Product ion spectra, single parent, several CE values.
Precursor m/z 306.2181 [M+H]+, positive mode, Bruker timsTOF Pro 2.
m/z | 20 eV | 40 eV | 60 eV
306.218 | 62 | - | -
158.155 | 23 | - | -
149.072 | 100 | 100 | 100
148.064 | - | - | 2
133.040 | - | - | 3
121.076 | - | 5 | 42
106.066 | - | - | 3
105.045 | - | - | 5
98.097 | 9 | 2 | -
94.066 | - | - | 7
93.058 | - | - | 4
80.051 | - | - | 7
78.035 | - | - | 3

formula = C17H27N3O2
smiles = Cc1nc(C)ccc1NC(=O)N1CCCC(OCCC)CC1
